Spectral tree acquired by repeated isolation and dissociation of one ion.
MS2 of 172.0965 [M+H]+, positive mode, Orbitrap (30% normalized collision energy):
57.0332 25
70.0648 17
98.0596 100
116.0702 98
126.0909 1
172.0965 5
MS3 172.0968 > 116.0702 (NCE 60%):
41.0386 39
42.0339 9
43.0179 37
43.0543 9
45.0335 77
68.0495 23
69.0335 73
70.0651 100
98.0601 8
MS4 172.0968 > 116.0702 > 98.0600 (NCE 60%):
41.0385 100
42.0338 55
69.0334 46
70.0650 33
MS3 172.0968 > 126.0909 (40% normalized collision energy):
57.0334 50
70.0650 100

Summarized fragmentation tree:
C8H14NO3+ -(C3H4O)-> C5H10NO2+ -(H2O)-> C5H8NO+
C8H14NO3+ -(CH2O2)-> C7H12NO+
Q: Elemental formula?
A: C8H13NO3
Q: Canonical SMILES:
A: C1CC(C(=O)O)CN1C(=O)CC
